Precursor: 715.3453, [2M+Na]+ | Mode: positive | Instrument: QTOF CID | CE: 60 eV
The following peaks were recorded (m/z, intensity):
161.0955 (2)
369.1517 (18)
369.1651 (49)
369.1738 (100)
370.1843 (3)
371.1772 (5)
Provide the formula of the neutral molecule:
C21H22N4O
Structure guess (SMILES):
O=C(NCCc1cccc2cccnc12)c1ccc(NCC2CC2)nc1
State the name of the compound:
6-[(cyclopropylmethyl)amino]-N-[2-(quinolin-8-yl)ethyl]pyridine-3-carboxamide
